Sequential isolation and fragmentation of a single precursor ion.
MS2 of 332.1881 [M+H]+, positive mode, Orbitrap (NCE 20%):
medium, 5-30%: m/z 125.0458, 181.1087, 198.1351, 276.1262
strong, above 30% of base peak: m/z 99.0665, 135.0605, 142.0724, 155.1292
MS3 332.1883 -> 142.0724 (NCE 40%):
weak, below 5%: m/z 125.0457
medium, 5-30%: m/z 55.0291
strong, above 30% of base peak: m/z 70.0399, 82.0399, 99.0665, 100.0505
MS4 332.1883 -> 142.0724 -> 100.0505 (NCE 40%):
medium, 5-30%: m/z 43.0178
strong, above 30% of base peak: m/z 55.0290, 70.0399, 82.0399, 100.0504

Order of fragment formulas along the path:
C17H23FN5O+ -(C13H15F)-> C4H8N5O+ -(CH2N2)-> C3H6N3O+
formula	C17H22FN5O
smiles	CC(C)(C)n1ncnc1CNC(=O)NC1CCc2cc(F)ccc21
